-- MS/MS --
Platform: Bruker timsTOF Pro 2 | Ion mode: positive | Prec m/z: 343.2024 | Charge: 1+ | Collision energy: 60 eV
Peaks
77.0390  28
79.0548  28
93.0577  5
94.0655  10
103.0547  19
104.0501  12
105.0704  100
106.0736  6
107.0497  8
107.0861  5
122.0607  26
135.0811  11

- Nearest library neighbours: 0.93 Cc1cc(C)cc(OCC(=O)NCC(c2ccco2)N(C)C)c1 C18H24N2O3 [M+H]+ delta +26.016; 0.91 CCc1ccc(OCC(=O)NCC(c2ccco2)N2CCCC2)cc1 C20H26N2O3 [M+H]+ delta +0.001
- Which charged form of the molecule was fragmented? [M+H]+
- Assigned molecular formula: C20H26N2O3
- Structurally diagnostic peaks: 77.0390 = phenyl
- Enter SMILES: Cc1cccc(OCC(=O)NCC(c2ccco2)N2CCCC2)c1C
